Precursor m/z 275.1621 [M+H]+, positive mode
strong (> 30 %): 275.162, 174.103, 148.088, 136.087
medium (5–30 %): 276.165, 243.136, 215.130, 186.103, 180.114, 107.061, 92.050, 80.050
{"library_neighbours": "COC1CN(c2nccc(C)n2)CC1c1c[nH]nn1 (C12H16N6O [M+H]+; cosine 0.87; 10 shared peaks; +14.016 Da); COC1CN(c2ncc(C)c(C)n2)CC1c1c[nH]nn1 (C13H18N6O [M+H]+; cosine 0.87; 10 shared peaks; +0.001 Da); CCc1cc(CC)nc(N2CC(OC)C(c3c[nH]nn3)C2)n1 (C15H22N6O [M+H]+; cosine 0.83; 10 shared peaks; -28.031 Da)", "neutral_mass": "274.1542", "formula": "C13H18N6O", "fragments": "186.103 C11H12N3+, 174.103 C10H12N3+, 148.088 C8H10N3+, 136.087 C7H10N3+, 107.061 C6H7N2+", "smiles": "COC1CN(c2nc(C)cc(C)n2)CC1c1c[nH]nn1", "instrument": "Bruker timsTOF Pro 2", "collision_energy": "stepped 20/40/60 eV", "ccs": "165.0"}
